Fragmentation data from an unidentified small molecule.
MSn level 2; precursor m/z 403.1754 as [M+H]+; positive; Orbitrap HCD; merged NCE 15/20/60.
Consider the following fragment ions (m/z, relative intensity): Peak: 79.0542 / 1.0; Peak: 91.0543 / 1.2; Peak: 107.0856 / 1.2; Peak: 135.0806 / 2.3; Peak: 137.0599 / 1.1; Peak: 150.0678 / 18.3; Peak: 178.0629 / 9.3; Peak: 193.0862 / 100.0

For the [M+H]+ case the neutral comes to 403.1754 - 1.0073 = 402.1681 Da.
We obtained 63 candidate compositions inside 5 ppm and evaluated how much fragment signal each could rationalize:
C22H26O7 +0.7 ppm, 100%
C19H27FO8 -2.2 ppm, 100%
C23H22N4O3 -2.7 ppm, 100%
Rather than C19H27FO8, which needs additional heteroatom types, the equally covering C22H26O7 is selected (+0.7 ppm, RDBE 10).
Peak-by-peak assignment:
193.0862 C11H13O3+, loss of C11H14O4
178.0629 C10H10O3+, loss of C12H17O4
150.0678 C9H10O2+, loss of C13H17O5
Based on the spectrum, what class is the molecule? Depsides and depsidones
The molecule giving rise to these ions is COc1c(C)c(O)c(C)c(C)c1C(=O)Oc1c(C)c(C)c(C(=O)O)c(OC)c1C (C22H26O7).
